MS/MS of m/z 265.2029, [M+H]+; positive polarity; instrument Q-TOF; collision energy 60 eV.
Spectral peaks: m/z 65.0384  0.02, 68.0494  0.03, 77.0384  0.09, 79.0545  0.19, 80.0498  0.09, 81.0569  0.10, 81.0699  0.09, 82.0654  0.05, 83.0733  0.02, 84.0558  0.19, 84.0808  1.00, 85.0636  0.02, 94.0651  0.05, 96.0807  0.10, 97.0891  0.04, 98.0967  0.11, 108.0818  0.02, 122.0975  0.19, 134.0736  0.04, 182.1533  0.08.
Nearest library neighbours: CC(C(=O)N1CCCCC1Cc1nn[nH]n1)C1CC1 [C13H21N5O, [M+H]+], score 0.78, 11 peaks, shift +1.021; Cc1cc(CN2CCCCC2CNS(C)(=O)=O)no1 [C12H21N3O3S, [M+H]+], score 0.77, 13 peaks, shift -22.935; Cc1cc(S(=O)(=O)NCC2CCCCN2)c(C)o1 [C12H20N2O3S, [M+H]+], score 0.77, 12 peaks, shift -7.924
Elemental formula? C14H24N4O
Major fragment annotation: 122.0975 C8H12N+; 98.0967 C6H12N+; 84.0808 C5H10N+; 84.0558 C3H6N3+; 79.0545 C6H7+
Diagnostic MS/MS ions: 84.0808 = tetrahydropyridinium (piperidine type)
Moieties: alcohol; tertiary amine; piperidine
Q: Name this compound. 1-[2-(5-methyl-1H-1,2,4-triazol-3-yl)piperidin-1-yl]hex-5-en-2-ol
Structure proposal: C=CCCC(O)CN1CCCCC1c1n[nH]c(C)n1
